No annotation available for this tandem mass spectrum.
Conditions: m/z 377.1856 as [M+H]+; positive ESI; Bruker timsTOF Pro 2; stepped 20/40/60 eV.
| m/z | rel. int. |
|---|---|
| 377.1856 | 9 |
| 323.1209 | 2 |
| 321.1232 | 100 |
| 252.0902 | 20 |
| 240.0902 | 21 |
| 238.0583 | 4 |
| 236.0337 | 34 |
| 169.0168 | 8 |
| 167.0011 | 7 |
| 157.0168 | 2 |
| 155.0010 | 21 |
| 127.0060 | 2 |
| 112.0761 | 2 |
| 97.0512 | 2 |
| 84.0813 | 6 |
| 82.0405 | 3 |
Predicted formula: C18H25ClN6O
Give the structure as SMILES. CC(C)(C)n1ncnc1CNc1ncc(C(=O)N2CCCCC2)cc1Cl
